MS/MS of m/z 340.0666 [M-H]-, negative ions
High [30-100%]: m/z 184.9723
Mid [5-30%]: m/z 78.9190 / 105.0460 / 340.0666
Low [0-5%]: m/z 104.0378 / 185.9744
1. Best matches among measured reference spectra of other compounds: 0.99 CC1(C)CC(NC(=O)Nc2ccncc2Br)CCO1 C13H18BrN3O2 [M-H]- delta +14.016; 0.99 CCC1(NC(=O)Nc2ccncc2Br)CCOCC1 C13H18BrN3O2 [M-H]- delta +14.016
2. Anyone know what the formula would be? C14H20BrN3O2
3. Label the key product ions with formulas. 184.9723 C6H6BrN2-; 105.0460 C6H5N2-; 78.9190 Br-
4. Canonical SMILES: Cc1nccc(NC(=O)NCC2(C)CCCCO2)c1Br
5. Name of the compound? 3-(3-bromo-2-methylpyridin-4-yl)-1-[(2-methyloxan-2-yl)methyl]urea
6. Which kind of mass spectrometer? Bruker timsTOF Pro 2
7. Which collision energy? 20/40/60 eV combined
8. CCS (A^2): 173.4
